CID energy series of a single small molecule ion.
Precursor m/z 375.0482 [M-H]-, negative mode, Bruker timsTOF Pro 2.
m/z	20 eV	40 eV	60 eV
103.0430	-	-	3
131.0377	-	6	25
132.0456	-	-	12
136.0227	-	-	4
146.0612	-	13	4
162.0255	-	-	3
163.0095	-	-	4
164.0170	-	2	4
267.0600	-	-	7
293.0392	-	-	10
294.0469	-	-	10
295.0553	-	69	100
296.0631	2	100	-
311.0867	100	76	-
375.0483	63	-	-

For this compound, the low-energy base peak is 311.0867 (C17H15N2O2S-) and the high-energy base peak is 295.0553 (C16H11N2O2S-).
Question: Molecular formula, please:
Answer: C17H16N2O4S2
Question: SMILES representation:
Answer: COc1cccc(Cc2nc3sc4c(c3c(=O)[nH]2)CCS(=O)(=O)C4)c1
